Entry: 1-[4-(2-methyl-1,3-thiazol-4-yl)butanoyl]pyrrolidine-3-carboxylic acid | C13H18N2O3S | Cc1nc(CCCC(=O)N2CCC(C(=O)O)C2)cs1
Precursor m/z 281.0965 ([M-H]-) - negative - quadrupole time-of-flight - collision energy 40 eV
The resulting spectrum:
m/z (Th) & norm. int. & Annotation \\
74.0060 & 20 &  \\
99.0268 & 6 &  \\
112.0220 & 9 & C5H6NS- \\
114.0554 & 100 & C5H8NO2- \\
140.0535 & 31 & C7H10NS- \\
142.0335 & 13 &  \\
149.0732 & 2 &  \\
237.1093 & 2 & C12H17N2OS- \\
Collision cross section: 179.3
